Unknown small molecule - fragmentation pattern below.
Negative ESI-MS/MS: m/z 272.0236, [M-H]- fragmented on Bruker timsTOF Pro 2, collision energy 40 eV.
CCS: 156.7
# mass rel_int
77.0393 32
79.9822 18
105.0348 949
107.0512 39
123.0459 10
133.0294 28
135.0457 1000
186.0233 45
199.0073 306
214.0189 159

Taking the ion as [M-H]-, the neutral mass is 272.0236 + 1.0073 = 273.0309 Da.
Of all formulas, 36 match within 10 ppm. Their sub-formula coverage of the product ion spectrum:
C10H11NO6S +0.6 ppm, 100%
C12H8N3O3P +2.0 ppm, 100%
C9H9FN3O4P -2.2 ppm, 100%
C11H13ClNO3P -4.7 ppm, 100%
C10H11NO6S and C12H8N3O3P explain the fragments about equally well. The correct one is C10H11NO6S (+0.6 ppm, RDBE 6).
Fragment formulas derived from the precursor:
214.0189 C8H8NO4S-, loss of C2H2O2
199.0073 C8H7O4S-, loss of C2H3NO2
186.0233 C7H8NO3S-, loss of C3H2O3
135.0457 C8H7O2-, loss of C2H3NO4S
107.0512 C7H7O-, loss of C3H3NO5S
105.0348 C7H5O-, loss of C3H5NO5S
77.0393 C6H5-, loss of C4H5NO6S
Interpreted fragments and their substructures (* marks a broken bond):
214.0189 *NS(=O)(=O)c1cc2c(cc1C)OCO2
199.0073 *S(=O)(=O)c1cc2c(cc1C)OCO2
135.0457 *c1cc2c(cc1C)OCO2
Result: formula C10H11NO6S, SMILES Cc1cc2c(cc1S(=O)(=O)NCC(=O)O)OCO2
